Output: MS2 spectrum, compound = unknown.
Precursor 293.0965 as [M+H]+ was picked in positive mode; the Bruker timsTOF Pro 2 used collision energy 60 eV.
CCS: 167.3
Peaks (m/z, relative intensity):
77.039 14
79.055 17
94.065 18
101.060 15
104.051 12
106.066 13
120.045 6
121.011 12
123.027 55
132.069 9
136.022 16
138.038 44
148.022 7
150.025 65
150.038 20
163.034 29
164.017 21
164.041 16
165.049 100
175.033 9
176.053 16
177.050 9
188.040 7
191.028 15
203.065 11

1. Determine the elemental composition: C14H16N2O3S
2. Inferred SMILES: Cc1ccc2nc(NC(=O)C3OCCOC3C)sc2c1
